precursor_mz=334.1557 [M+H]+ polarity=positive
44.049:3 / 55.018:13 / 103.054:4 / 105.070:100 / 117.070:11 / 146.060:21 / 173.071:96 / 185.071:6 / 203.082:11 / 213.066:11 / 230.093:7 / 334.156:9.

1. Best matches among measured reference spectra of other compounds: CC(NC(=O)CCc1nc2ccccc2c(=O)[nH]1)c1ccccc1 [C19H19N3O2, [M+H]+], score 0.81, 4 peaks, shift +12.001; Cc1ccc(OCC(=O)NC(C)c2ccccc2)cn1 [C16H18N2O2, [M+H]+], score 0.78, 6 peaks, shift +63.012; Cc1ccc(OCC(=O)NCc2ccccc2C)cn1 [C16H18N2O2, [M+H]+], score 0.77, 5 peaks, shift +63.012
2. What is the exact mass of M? 333.1477
3. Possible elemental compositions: C9H24FN5O5S (+0.6 ppm), C20H19N3O2 (+2.1 ppm), C10H17F2N9O2 (+3.3 ppm), C19H24ClNO2 (-3.4 ppm), C15H20ClN7 (+4.7 ppm); 25 CHNOPSFCl formulas within 5 ppm
4. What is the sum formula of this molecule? C20H19N3O2
5. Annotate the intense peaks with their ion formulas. 173.071 C10H9N2O+; 146.060 C9H8NO+; 105.070 C8H9+
6. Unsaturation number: 13
7. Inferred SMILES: CC(NC(=O)Cn1cnc(-c2ccccc2)cc1=O)c1ccccc1
8. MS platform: Orbitrap ID-X
9. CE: NCE 45
